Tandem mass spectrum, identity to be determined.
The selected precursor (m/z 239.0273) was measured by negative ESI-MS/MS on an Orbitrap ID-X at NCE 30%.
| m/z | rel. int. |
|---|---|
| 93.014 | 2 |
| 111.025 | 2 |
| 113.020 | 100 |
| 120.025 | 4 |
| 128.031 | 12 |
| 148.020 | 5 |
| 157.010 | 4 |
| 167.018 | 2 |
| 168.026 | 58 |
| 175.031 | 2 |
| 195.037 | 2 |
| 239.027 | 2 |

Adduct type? [M-H]-
Neutral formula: C10H6F2N2O3
Translate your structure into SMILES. O=C(O)c1nn(-c2ccc(F)cc2F)cc1O
